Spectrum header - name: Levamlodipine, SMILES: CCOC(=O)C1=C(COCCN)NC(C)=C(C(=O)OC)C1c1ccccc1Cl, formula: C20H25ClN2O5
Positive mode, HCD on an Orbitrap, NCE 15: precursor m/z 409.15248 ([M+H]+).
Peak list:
mz 206.03679 intensity 3 C11H9ClNO+
mz 238.06287 intensity 100 C12H13ClNO2+
mz 294.08905 intensity 43 C15H17ClNO3+
mz 377.12610 intensity 4 C19H22ClN2O4+
